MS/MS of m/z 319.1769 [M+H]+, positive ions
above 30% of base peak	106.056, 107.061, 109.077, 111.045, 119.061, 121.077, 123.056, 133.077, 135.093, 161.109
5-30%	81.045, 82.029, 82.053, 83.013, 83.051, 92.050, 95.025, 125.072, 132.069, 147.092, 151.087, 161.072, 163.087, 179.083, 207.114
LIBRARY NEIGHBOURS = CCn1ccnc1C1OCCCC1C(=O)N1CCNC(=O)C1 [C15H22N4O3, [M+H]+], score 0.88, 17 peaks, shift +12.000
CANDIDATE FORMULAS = C16H22N4O3 (+1.4 ppm), C16H30O2S2 (+2.8 ppm), C14H27N2O4P (-3.8 ppm), C9H19FN10O2 (+6.2 ppm); 24 CHNOPSFCl formulas within 10 ppm
FORMULA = C16H22N4O3
SMILES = CCn1ccnc1C1OCCCC1C(=O)N(C)Cc1ccon1
INSTRUMENT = Bruker timsTOF Pro 2
COLLISION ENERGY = 60 eV
CCS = 168.1
